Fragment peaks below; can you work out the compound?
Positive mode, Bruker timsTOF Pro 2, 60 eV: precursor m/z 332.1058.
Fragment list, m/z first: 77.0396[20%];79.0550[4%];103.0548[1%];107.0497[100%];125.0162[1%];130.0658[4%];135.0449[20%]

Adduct [M+H]+ -> M = 332.1058 - 1.0073 = 331.0985 Da
There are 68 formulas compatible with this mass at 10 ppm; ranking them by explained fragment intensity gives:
C16H17N3O3S -1.6 ppm, 100%
C13H15F2N3O5 +1.7 ppm, 100%
C10H16F3N3O6 -1.8 ppm, 100%
C18H18ClNO3 +3.0 ppm, 100%
Product-ion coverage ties C18H18ClNO3 with C16H17N3O3S; formula assigned as C18H18ClNO3 (+3.0 ppm, RDBE 10).
So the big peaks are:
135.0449 C8H7O2+, loss of C10H12ClNO
130.0658 C9H8N+, loss of C9H11ClO3
107.0497 C7H7O+, loss of C11H12ClNO2
79.0550 C6H7+, loss of C12H12ClNO3
77.0396 C6H5+, loss of C12H14ClNO3; phenyl
Fragment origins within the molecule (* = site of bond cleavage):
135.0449 *Cc1ccc(C(=O)O)cc1
107.0497 *C(=O)c1ccc(*)cc1
Everything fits O=C(O)c1ccc(CN2CCOC(c3ccc(Cl)cc3)C2)cc1, a C18H18ClNO3 molecule.
